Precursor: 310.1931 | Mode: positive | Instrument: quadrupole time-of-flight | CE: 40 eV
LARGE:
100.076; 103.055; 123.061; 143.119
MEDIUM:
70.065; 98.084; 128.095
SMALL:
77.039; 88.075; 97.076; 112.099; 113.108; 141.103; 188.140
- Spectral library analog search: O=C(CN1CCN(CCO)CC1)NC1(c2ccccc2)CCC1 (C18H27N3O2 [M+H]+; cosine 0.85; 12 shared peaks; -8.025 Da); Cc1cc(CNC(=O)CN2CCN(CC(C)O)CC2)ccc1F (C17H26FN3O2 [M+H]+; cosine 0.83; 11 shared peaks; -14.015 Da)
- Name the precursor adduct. [M+H]+
- Monoisotopic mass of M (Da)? 309.1853
- Formulas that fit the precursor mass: C9H24FN9S (-0.4 ppm), C18H28ClNO (-0.4 ppm), C16H24FN3O2 (+1.8 ppm), C16H27N3OS (-5.4 ppm), C13H28FN3O2S (-9.1 ppm); 15 CHNOPSFCl formulas within 10 ppm
- Top-ranked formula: C16H24FN3O2
- Assign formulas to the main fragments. 143.119 C7H15N2O+; 128.095 C6H12N2O+; 123.061 C8H8F+; 103.055 C8H7+; 100.076 C5H10NO+; 98.084 C5H10N2+; 77.039 C6H5+; 70.065 C4H8N+
- In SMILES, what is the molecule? CC(NC(=O)CN1CCN(CCO)CC1)c1ccc(F)cc1
